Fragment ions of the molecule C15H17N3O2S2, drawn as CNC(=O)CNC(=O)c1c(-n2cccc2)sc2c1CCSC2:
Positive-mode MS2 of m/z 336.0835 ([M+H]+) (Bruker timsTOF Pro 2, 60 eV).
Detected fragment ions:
mz:130.066 ab:52, mz:152.983 ab:100 <C7H5S2+>, mz:154.065 ab:69, mz:173.029 ab:55 <C10H7NS+>, mz:174.037 ab:88 <C10H8NS+>, mz:180.978 ab:49 <C8H5OS2+>, mz:186.038 ab:96 <C11H8NS+>, mz:202.033 ab:89 <C11H8NOS+>
